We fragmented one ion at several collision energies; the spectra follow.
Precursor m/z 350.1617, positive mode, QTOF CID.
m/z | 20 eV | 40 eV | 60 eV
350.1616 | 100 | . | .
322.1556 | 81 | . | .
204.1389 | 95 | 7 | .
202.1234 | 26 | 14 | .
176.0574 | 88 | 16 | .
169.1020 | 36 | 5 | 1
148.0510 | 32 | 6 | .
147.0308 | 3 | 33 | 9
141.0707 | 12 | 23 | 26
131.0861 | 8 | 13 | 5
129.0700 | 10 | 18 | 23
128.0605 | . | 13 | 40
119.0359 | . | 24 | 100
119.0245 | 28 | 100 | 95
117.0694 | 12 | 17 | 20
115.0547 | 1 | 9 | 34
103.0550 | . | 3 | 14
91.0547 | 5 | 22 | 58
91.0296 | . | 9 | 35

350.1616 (C19H20N5O2+) rules the low-energy spectrum, and 119.0359 (C5H3N4+) rules the high-energy one.
Q: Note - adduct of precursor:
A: [M+H]+
Q: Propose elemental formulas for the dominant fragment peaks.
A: 204.1389 C13H18NO+; 202.1234 C13H16NO+; 176.0574 C7H6N5O+; 169.1020 C13H13+; 147.0308 C6H3N4O+; 141.0707 C11H9+; 131.0861 C10H11+; 129.0700 C10H9+
Q: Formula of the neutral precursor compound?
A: C19H19N5O2
Q: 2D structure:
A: O=C(c1ccc2[nH]nnc2n1)N1CC(c2ccccc2)C2COCCC21
